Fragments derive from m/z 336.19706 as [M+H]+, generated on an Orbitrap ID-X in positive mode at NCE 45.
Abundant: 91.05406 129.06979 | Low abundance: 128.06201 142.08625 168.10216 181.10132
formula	C22H25NO2
precursor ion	C22H26NO2+
rdbe	11
groups	carboxylic acid, tertiary amine, benzene ring, piperidine
smiles	O=C(O)C1CCCN(CCC=C(c2ccccc2)c2ccccc2)C1
